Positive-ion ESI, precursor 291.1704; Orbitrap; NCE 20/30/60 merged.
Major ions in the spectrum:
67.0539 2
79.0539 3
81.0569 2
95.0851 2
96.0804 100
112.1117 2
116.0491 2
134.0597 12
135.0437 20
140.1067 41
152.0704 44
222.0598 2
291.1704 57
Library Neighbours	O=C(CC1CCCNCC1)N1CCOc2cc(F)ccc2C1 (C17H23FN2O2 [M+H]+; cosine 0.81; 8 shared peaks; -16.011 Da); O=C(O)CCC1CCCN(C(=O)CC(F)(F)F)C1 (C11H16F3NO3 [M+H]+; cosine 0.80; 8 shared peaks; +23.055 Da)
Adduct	[M+H]+
Formula	C16H22N2O3
Fragments	152.0704 C8H10NO2+, 140.1067 C8H14NO+, 96.0804 C6H10N+
Groups	carboxylic acid, amide, secondary amine, benzene ring, piperidine
Smiles	O=C(CCC1CCCNC1)NCc1ccccc1C(=O)O
